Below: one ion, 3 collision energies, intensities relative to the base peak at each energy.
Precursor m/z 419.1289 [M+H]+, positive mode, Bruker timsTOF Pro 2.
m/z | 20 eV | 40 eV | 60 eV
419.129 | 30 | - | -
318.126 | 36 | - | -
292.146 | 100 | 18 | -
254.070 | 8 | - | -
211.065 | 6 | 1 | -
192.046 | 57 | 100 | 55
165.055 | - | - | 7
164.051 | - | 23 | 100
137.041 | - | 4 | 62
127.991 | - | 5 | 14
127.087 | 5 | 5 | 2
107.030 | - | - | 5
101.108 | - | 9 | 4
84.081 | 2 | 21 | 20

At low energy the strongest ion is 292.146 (C15H19FN3O2+), but at high energy 164.051 (C9H7FNO+) outgrows it.
FRAGMENTS	292.146 C15H19FN3O2+; 192.046 C10H7FNO2+; 164.051 C9H7FNO+; 84.081 C5H10N+
FORMULA	C20H20ClFN4O3
SMILES	COc1ccc(F)c2[nH]c(C(=O)NC3CCN(C(=O)c4cc(Cl)c[nH]4)CC3)cc12
